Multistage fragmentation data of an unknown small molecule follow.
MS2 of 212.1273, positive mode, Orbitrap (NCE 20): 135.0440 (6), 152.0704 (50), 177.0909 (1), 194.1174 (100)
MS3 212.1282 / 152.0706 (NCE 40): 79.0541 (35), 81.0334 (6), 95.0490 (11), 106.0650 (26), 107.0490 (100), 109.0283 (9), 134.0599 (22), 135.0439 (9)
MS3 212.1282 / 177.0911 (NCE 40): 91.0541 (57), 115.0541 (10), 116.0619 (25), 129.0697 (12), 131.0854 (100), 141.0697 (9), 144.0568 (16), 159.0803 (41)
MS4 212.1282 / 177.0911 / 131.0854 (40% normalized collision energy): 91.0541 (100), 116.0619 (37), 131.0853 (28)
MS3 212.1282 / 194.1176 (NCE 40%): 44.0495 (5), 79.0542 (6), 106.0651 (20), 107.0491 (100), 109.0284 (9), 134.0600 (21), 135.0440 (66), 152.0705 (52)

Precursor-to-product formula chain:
C11H18NO3+, minus C3H8O gives C8H10NO2+
C11H18NO3+, minus H5NO gives C11H13O2+, minus CH2O2 gives C10H11+
C11H18NO3+, minus H2O gives C11H16NO2+
Fragmented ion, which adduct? [M+H]+
Which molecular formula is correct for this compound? C11H17NO3
Chemical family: Benzenediols
Title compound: Isoproterenol
Structure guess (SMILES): CC(C)NCC(O)c1ccc(O)c(O)c1
